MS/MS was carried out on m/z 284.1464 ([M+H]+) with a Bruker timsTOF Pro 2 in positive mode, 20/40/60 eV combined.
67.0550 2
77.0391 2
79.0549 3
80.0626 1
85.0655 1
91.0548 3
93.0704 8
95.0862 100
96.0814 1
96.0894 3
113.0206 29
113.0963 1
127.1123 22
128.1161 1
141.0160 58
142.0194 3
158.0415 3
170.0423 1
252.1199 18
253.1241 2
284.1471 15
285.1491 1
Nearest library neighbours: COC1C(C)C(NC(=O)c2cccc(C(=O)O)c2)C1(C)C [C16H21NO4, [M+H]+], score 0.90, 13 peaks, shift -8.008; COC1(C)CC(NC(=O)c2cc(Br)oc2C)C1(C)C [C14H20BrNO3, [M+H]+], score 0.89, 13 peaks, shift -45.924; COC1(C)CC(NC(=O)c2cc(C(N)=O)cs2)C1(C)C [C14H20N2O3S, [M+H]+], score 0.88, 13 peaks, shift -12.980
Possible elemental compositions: C15H19F2NO2 (+2.6 ppm), C8H22N5O4P (-6.4 ppm), C8H16F3N7O (+8.1 ppm); 17 CHNOPSFCl formulas within 10 ppm
Predicted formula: C15H19F2NO2
Fragmentation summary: 141.0160 C7H3F2O+, 113.0206 C6H3F2+, 95.0862 C7H11+
Structure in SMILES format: COC1C(C)C(NC(=O)c2cc(F)cc(F)c2)C1(C)C
Which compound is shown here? 3,5-difluoro-N-(3-methoxy-2,2,4-trimethylcyclobutyl)benzamide
